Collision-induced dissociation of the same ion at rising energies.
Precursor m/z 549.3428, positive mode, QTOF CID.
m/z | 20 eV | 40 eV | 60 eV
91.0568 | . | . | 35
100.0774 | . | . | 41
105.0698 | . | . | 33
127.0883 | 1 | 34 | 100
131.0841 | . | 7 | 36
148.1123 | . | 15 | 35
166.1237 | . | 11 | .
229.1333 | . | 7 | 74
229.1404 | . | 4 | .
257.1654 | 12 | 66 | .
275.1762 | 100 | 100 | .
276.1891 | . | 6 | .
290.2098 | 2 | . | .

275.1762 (C16H23N2O2+) dominates at low energy and 127.0883 (C6H11N2O+) at high energy.
{"adduct": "[2M+H]+", "formula": "C16H22N2O2", "smiles": "C(#N)C(C)(C)CC(=O)NCC(CCO)c1ccccc1", "name": "3-cyano-N-(4-hydroxy-2-phenylbutyl)-3,3-dimethylpropanamide"}
